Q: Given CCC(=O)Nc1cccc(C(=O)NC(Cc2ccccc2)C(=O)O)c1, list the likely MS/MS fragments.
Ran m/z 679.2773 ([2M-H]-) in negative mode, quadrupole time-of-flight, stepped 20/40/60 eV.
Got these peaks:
**HIGH (above 30% of base peak)** 339.1362 [C19H19N2O4-]
**MID (5-30%)** 203.0830 [C11H11N2O2-] 239.1195 [C15H15N2O-] 295.1460 [C18H19N2O2-]
**LOW (below 5%)** 148.0768 [C9H10NO-] 191.0830 [C10H11N2O2-] 679.2777
